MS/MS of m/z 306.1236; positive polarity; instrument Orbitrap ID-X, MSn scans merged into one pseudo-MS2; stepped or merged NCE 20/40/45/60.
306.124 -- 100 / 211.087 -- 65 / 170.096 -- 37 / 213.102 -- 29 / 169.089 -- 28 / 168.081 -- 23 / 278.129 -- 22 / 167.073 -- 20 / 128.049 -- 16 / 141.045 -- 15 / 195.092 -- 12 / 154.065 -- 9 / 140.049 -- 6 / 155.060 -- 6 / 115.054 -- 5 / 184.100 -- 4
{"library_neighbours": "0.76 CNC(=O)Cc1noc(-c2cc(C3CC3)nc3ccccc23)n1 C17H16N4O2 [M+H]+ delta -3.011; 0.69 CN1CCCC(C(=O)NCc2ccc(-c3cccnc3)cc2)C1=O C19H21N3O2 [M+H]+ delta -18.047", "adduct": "[M+H]+", "formula": "C18H15N3O2", "precursor_ion": "C18H16N3O2+", "smiles": "O=C(NN=Cc1ccoc1)c1cc(C2CC2)nc2ccccc12"}
